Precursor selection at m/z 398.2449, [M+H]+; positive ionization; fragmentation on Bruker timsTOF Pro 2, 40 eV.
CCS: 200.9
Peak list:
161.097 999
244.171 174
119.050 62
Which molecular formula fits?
C23H31N3O3
Propose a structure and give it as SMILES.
CC1(C)Cc2cccc(CN3CCCCC3c3nnc(C4CCOCC4)o3)c2O1
